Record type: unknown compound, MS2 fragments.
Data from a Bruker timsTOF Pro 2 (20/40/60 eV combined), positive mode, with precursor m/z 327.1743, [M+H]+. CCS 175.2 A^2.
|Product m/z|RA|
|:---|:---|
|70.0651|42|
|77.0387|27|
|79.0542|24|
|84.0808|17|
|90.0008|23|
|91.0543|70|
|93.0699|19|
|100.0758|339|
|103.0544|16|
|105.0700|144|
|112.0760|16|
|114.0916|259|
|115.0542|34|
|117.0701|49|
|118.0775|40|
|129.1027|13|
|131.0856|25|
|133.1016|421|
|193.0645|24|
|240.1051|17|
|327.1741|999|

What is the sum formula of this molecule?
C16H26N2O3S
Putative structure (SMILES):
Cc1cc(C)c(C)c(S(=O)(=O)NCCN2CCOCC2)c1C
